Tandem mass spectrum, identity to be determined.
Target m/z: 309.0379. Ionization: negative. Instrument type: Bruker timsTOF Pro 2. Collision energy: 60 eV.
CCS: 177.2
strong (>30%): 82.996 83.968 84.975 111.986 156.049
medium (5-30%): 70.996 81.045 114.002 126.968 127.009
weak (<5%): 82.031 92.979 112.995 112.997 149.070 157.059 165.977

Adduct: [M-H]-
What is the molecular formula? C13H14N2O3S2
Molecular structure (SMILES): CCCN(CC(=O)O)C(=O)c1csc(-c2cccs2)n1
